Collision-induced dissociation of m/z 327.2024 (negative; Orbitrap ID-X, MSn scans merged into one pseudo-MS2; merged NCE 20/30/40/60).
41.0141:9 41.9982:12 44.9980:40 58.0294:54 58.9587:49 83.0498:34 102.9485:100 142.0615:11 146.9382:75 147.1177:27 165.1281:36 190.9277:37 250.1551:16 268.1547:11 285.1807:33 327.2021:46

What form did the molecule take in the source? [M-H]-. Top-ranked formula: C15H28N4O4. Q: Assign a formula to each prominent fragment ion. 268.1547 C14H22NO4-, 250.1551 C13H20N3O2-, 165.1281 C11H17O-, 142.0615 C5H8N3O2-, 83.0498 C5H7O-, 58.0294 C2H4NO-, 44.9980 CHO2-, 41.9982 CNO-. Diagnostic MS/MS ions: 41.9982 = cyanate. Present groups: carboxylic acid, amide, alcohol, guanidine. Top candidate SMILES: CCC(CC)C(NC(C)=O)C1C(N=C(N)N)CC(C(=O)O)C1O. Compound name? Peramivir.
